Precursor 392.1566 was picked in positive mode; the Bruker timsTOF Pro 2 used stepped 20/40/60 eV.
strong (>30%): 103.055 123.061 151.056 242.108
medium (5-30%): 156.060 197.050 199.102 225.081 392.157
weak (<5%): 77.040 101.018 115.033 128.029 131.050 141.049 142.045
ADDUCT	[M+H]+
FORMULA	C18H22FN5O2S
SMILES	Cc1nsc(N2CCCN(C(=O)NC3CCOc4c(F)cccc43)CC2)n1
